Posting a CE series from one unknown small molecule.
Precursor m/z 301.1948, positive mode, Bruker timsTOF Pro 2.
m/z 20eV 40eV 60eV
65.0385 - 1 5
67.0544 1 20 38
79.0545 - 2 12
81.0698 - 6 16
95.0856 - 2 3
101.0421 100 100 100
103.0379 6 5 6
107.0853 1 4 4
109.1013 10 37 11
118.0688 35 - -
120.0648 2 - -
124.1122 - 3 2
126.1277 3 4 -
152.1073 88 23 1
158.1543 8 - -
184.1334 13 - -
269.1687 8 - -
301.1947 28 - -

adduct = [M+H]+
fragments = 184.1334 C10H18NO2+, 152.1073 C9H14NO+, 118.0688 C5H12NS+, 109.1013 C8H13+, 101.0421 C5H9S+, 81.0698 C6H9+, 79.0545 C6H7+, 67.0544 C5H7+
formula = C15H28N2O2S
smiles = COCCC1(CNC(=O)NCC2CCCS2)CCCC1
